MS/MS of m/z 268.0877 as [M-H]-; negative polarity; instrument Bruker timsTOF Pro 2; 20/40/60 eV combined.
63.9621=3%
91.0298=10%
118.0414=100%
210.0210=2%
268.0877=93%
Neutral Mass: 269.0946
Candidate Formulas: C8H9F2N9 (+0.3 ppm), C10H15N5O2S (+1.2 ppm), C12H16ClN3O2 (+7.0 ppm), C17H16ClN (-8.0 ppm), C10H12FN5O3 (+9.5 ppm); 20 CHNOPSFCl formulas within 10 ppm
Formula: C10H15N5O2S
Groups: sulfonamide; pyridine
Smiles: CCN(C)S(=O)(=O)NCc1nnc2ccccn12
